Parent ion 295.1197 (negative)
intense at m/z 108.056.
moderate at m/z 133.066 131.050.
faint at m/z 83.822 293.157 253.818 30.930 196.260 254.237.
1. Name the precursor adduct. [M-H]-
2. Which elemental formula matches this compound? C16H16N4O2
3. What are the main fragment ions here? 133.066 C9H9O-; 131.050 C9H7O-; 108.056 C5H6N3-
4. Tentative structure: Cc1cccc2oc(C(=O)N3CCC(c4nnc[nH]4)C3)cc12
5. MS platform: Bruker timsTOF Pro 2
6. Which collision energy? 60 eV
7. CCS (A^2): 193.0
